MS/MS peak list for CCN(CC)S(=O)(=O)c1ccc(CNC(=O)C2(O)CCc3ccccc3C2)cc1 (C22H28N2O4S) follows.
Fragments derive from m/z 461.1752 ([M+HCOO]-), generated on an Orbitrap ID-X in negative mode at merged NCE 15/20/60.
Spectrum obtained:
[44.9977,6]
[63.9620,3] (O2S-)
[64.9698,3] (HO2S-)
[120.0449,13]
[136.0429,7] (C4H10NO2S-)
[139.9932,5] (C6H4O2S-)
[141.0010,3] (C6H5O2S-)
[145.0652,8] (C10H9O-)
[154.0087,4] (C7H6O2S-)
[165.9961,4] (C7H4NO2S-)
[168.0118,43] (C7H6NO2S-)
[170.0604,4] (C11H8NO-)
[184.0431,16] (C8H10NO2S-)
[267.0800,3] (C12H15N2O3S-)
[397.1595,33]
[415.1697,100] (C22H27N2O4S-)
